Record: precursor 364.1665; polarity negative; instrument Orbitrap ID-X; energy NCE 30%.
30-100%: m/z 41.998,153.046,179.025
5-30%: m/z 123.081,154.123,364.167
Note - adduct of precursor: [M-H]-
Formulas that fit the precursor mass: C13H27N5O5S (+1.3 ppm), C15H24N7O2P (+2.4 ppm), C18H24FN3O4 (-3.6 ppm); 28 CHNOPSFCl formulas within 5 ppm
Which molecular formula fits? C18H24FN3O4
Annotated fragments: 123.081 C8H11O-, 41.998 CNO-
Which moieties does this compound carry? amide, alcohol, urea, benzene ring, morpholine, aryl fluoride
Structure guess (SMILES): NC(=O)c1cc(NC(=O)N2CCOCC2C2CCCCC2O)ccc1F
